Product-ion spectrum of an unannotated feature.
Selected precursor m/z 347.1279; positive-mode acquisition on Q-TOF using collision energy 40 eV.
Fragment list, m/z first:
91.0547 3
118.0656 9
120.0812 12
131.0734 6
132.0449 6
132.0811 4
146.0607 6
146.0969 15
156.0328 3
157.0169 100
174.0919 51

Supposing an [M+H]+ ion, M works out to 347.1279 - 1.0073 = 346.1206 Da.
Taking C17H19ClN4O2 from the 88 candidates at 10 ppm (+2.8 ppm error, RDBE 10).
Assign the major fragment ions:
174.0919 C11H12NO+, loss of C6H8ClN3O
157.0169 C6H6ClN2O+, loss of C11H14N2O
146.0969 C10H12N+, loss of C7H8ClN3O2
146.0607 C9H8NO+, loss of C8H12ClN3O
132.0811 C9H10N+, loss of C8H10ClN3O2
132.0449 C8H6NO+, loss of C9H14ClN3O
131.0734 C9H9N+, loss of C8H11ClN3O2
120.0812 C8H10N+, loss of C9H10ClN3O2
118.0656 C8H8N+, loss of C9H12ClN3O2
Substructures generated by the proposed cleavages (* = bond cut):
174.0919 *C1CCN(c2ccc(C)cc2)C1=O
157.0169 *C(=O)c1nn(C)c(C)c1Cl
146.0607 *CN(C(*)=O)c1ccc(C)cc1
132.0811 *CCN(*)c1ccc(C)cc1
Confirmed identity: 4-chloro-1,5-dimethyl-N-[1-(4-methylphenyl)-2-oxopyrrolidin-3-yl]-1H-pyrazole-3-carboxamide, C17H19ClN4O2, Cc1ccc(N2CCC(NC(=O)c3nn(C)c(C)c3Cl)C2=O)cc1
